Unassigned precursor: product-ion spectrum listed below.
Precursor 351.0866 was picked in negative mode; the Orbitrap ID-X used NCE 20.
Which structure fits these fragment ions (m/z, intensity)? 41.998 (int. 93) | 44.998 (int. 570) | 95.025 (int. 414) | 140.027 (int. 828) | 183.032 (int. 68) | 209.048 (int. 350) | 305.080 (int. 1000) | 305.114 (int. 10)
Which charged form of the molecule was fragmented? [M+HCOO]-
What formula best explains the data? C14H15ClN4O2
Top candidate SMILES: C(Cn1ncccc1=O)NC(=O)Nc1cccc(Cl)c1C
